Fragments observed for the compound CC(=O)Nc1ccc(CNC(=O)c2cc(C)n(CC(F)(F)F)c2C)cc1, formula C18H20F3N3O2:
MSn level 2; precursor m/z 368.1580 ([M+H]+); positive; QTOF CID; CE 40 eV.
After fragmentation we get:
strong (>30%): 106.0655
medium (5-30%): 204.0635 178.0844 148.0765
Ion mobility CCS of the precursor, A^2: 190.3
